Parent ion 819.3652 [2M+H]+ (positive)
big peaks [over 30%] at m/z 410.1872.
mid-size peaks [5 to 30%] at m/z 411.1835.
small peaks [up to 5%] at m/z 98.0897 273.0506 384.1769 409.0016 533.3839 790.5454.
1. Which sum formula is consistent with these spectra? C18H27N5O4S
2. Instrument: Bruker timsTOF Pro 2
3. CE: 20 eV
4. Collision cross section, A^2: 273.8
